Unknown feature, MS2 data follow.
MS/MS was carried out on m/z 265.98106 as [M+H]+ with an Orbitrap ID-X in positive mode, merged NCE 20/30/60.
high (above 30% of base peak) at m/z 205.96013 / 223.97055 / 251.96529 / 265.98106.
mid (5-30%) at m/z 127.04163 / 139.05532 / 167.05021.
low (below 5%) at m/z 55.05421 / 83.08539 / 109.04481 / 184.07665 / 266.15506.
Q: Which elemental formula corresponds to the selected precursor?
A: C11H9BrNO2+
Q: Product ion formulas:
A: 251.96529 C10H7BrNO2+, 223.97055 C9H7BrNO+, 205.96013 C9H5BrN+, 127.04163 C9H5N+
Q: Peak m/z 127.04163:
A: C9H5N+
Q: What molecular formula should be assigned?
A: C11H8BrNO2
Q: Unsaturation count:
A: 8
Q: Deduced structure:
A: COC(=O)c1ccc2c(Br)cccc2n1
